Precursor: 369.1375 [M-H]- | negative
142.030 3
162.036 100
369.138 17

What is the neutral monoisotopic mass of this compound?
370.1441
Molecular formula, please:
C19H19FN4O3
SMILES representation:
CC1Cc2c(C(=O)NCc3cc(-c4ccccc4F)on3)n[nH]c2C(C)O1
Instrument:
Bruker timsTOF Pro 2
Energy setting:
20 eV
Collision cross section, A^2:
196.5
